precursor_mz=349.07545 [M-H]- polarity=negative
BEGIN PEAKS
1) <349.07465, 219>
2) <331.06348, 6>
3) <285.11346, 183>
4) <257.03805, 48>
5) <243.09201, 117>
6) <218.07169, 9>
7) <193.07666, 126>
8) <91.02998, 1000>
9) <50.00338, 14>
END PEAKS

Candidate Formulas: C15H12F2N4O4 (+0.2 ppm), C18H14N4O2S (-2.9 ppm), C12H19ClF4N2OS (-4.4 ppm); 61 CHNOPSFCl formulas within 5 ppm
Formula: C18H14N4O2S
Class: Biphenyls and derivatives
Smiles: N#Cc1ccc(-c2ccc(S(=O)(=O)Nc3cccc(N)n3)cc2)cc1
Instrument: Orbitrap ID-X
Collision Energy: NCE 30
